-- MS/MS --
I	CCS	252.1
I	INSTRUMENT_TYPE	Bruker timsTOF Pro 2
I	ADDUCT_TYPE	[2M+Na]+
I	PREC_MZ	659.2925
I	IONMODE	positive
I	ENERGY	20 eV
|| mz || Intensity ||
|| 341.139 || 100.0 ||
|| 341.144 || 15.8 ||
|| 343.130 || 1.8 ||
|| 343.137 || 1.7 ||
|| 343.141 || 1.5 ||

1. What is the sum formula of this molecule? C16H22N4OS
2. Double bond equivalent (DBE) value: 8
